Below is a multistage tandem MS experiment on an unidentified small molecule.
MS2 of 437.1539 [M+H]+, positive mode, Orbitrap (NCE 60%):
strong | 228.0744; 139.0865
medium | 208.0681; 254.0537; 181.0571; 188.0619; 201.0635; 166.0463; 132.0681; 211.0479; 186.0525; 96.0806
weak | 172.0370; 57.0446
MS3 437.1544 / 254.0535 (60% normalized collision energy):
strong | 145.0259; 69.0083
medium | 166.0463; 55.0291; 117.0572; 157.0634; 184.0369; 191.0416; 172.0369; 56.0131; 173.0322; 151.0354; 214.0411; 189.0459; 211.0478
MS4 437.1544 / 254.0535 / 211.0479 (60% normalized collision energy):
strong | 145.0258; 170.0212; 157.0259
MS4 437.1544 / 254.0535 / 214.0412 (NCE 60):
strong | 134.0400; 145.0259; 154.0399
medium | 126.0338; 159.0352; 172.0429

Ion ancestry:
C19H20F3N6O3+, minus C8H13N3O2 gives C11H7F3N3O+, minus CHNO gives C10H6F3N2+
C19H20F3N6O3+, minus C8H13N3O2 gives C11H7F3N3O+, minus F2H2 gives C11H5FN3O+
1. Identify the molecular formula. C19H19F3N6O3
2. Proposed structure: O=C(NCC1CCCC12NC(=O)NC2=O)Nc1ccn(-c2cccc(C(F)(F)F)c2)n1
